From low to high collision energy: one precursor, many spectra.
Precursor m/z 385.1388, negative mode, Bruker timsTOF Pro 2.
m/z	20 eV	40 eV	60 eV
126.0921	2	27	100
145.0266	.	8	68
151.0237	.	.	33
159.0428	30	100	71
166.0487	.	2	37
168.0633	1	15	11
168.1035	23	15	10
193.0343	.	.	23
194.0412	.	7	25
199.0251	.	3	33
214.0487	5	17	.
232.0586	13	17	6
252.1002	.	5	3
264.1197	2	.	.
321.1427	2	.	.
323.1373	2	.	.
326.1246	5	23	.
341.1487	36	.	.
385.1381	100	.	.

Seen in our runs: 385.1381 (C18H20F3N2O4-) tops the low-energy scan, 126.0921 (C7H12NO-) tops the high-energy scan.
Adduct: [M-H]-
Formula: C18H21F3N2O4
Smiles: CC(=O)N1CCC(C(=O)N(CC(=O)O)Cc2ccc(C(F)(F)F)cc2)CC1
Name: 2-[1-(1-acetylpiperidin-4-yl)-N-{[4-(trifluoromethyl)phenyl]methyl}formamido]acetic acid
